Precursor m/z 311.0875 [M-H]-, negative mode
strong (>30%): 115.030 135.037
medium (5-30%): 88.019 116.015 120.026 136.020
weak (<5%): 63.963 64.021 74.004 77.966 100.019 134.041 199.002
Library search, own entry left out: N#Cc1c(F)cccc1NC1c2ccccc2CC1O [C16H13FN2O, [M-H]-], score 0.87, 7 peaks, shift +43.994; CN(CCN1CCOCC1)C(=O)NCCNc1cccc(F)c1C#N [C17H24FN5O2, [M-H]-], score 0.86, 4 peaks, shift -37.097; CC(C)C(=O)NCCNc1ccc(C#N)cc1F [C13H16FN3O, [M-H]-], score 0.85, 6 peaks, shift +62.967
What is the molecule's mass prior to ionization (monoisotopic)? 312.0944
Possible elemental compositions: C8H17ClN6O5 (-0.4 ppm), C14H17FN2O3S (+1.2 ppm), C10H16N8S2 (+2.7 ppm); 57 CHNOPSFCl formulas within 10 ppm
Formula: C14H17FN2O3S
Groups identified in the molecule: alcohol; nitrile; sulfonamide; benzene ring; aryl fluoride
Putative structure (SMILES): CC1(CO)CCCC1NS(=O)(=O)c1cccc(F)c1C#N
MS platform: Bruker timsTOF Pro 2
Which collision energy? 60 eV
Collision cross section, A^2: 166.6
